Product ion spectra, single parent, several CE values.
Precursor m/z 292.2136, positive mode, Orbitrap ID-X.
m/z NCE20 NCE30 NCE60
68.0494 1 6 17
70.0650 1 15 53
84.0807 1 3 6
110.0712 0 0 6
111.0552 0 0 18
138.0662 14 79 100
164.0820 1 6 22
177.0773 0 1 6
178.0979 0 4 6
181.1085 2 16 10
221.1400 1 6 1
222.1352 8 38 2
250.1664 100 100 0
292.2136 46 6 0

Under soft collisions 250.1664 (C12H20N5O+) leads; under hard collisions 138.0662 (C6H8N3O+) leads.
Q: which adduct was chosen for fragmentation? [M+H]+. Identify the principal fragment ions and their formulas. 250.1664 C12H20N5O+, 222.1352 C10H16N5O+, 181.1085 C8H13N4O+, 164.0820 C8H10N3O+, 138.0662 C6H8N3O+, 70.0650 C4H8N+, 68.0494 C4H6N+. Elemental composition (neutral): C15H25N5O. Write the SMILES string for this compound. CC(C)Oc1cc(N2CCN(C3CCNC3)CC2)ncn1.
